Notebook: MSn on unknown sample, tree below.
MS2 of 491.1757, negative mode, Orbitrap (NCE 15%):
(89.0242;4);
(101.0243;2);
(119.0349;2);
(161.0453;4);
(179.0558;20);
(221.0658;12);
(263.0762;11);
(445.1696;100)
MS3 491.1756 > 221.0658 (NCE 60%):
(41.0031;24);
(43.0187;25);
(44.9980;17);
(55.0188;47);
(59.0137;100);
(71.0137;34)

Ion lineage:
C21H31O13- -(C13H18O6)-> C8H13O7-
State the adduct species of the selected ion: [M+HCOO]-. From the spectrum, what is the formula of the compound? C20H30O11. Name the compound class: Organooxygen compounds / Carbohydrates and carbohydrate conjugates. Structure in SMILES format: OCC1OC(OC2C(OCCc3ccccc3)OC(CO)C(O)C2O)C(O)C(O)C1O. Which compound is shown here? Phenethyl sophoroside.
